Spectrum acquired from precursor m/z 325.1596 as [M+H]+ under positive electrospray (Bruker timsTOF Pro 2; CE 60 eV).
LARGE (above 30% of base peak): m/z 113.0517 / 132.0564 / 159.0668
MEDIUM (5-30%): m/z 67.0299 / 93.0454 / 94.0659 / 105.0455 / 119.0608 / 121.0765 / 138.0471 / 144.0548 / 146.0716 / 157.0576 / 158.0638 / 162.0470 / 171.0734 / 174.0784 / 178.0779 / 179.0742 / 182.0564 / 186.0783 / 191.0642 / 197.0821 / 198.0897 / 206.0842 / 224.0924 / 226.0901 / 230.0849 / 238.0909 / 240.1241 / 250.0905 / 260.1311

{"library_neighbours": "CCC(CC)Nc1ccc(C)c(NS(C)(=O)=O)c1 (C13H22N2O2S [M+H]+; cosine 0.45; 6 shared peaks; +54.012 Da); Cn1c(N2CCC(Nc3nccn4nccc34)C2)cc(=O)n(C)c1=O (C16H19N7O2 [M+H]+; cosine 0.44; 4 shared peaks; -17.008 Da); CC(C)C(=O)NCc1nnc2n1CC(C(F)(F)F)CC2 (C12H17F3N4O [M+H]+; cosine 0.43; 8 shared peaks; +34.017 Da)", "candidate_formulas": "C14H18F2N6O (+4.0 ppm), C13H20N6O4 (-7.0 ppm), C17H17FN6 (+7.6 ppm); 37 CHNOPSFCl formulas within 10 ppm", "formula": "C14H18F2N6O", "fragments": "250.0905 C11H10F2N5+, 238.0909 C10H10F2N5+, 226.0901 C9H10F2N5+, 159.0668 C8H7N4+, 144.0548 C8H6N3+", "smiles": "Cc1cc(C(F)F)n(-c2cc(NC(C(N)=O)C(C)C)ncn2)n1", "name": "2-({6-[5-(difluoromethyl)-3-methyl-1H-pyrazol-1-yl]pyrimidin-4-yl}amino)-3-methylbutanamide"}
